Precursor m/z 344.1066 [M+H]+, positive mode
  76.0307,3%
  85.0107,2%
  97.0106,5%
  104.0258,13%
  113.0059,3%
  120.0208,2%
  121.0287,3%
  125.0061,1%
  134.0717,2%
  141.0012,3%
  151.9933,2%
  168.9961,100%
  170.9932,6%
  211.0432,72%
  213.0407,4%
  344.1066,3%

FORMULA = C17H17N3O3S
SMILES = c1ccc2nc(NC(=O)c3ccccc3S(=O)(=O)CCC)[nH]c2c1
INSTRUMENT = Bruker timsTOF Pro 2
COLLISION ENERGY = stepped 20/40/60 eV
CCS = 172.8
